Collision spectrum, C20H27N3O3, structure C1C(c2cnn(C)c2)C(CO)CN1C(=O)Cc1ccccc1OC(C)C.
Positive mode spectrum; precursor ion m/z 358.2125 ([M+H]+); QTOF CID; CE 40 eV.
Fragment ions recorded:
abundant: [107.050 [C7H7O+], 153.103 [C8H13N2O+], 182.130 [C9H16N3O+]]
less abundant: [79.055 [C6H7+], 95.061 [C5H7N2+], 121.077 [C7H9N2+], 135.045 [C8H7O2+], 135.093 [C8H11N2+], 147.093 [C9H11N2+], 164.119 [C9H14N3+], 165.103 [C9H13N2O+], 316.166 [C17H22N3O3+]]
